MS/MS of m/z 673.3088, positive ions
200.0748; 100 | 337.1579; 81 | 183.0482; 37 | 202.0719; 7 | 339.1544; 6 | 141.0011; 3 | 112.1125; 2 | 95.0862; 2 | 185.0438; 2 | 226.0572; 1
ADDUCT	[2M+H]+
FORMULA	C17H24N2O3S
PRECURSOR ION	C34H49N4O6S2+
SMILES	C(CCS(=O)(=O)c1ccccc1)NC(=O)NC1CC2CCC1C2
INSTRUMENT	Bruker timsTOF Pro 2
COLLISION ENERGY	20/40/60 eV combined
CCS	266.7
